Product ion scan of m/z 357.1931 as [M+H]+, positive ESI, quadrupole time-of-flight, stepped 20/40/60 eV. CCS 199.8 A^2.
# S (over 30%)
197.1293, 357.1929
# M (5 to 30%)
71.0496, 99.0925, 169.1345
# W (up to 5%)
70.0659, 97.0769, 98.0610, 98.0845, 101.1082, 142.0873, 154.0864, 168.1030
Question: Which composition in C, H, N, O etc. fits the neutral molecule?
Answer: C19H24N4O3
Question: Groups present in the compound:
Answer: amide; tertiary amine; nitrile; benzene ring; piperazine
Question: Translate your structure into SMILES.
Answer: O1CCCC1C(=O)N1CCN(CCC(=O)Nc2ccc(C#N)cc2)CC1
